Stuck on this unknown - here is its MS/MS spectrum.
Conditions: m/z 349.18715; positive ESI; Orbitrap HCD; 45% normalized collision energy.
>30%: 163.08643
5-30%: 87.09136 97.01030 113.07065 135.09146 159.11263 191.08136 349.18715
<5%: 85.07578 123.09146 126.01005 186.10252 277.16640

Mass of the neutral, [M+H]+ basis: 349.18715 - 1.0073 = 348.1799 Da
My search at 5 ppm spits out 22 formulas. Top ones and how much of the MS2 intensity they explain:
C17H24N4O4 +0.3 ppm, 97%
C15H26F2N4OS +1.0 ppm, 82%
C10H24N10O2S -1.6 ppm, 91%
C11H25N8O3P +3.3 ppm, 89%
C10H21FN10O3 +4.8 ppm, 89%
Fragments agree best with C17H24N4O4, which has 8 rings plus double bonds and a +0.3 ppm error.
Going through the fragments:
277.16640 C14H21N4O2+, loss of C3H4O2
191.08136 C10H11N2O2+, loss of C7H14N2O2
163.08643 C9H11N2O+, loss of C8H14N2O3
159.11263 C7H15N2O2+, loss of C10H10N2O2
135.09146 C8H11N2+, loss of C9H14N2O4
113.07065 C5H9N2O+, loss of C12H16N2O3
87.09136 C4H11N2+, loss of C13H14N2O4
Final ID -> C(=O)(OCC)N1CCN(C(=O)C2CCc3nn(C)c(=O)cc3C2)CC1 | C17H24N4O4
